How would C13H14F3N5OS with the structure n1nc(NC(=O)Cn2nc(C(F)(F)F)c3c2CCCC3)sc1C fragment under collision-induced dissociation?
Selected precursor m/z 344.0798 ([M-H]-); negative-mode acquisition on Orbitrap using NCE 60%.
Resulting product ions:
Ion at 41.0140, int. 16; Ion at 57.9752, int. 23; Ion at 68.9952, int. 36 "CF3-"; Ion at 114.0126, int. 35 "C3H4N3S-"; Ion at 159.0557, int. 51 "C9H7N2O-"; Ion at 189.0638, int. 36 "C8H8F3N2-"; Ion at 229.0587, int. 54; Ion at 271.0806, int. 100
